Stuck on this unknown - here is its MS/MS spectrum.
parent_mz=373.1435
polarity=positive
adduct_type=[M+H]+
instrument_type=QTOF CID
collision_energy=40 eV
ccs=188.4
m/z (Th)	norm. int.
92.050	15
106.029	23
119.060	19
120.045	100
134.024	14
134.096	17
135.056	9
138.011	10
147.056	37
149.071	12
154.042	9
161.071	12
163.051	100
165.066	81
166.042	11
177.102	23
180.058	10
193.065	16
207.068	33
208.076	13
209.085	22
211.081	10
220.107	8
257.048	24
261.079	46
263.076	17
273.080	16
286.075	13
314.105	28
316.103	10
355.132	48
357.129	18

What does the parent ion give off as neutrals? H2O (water) to 355.132. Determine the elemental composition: C19H21ClN4O2. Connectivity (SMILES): CNC(=O)c1ccc(C(=O)N2CCCN(c3ccccc3Cl)CC2)cn1.
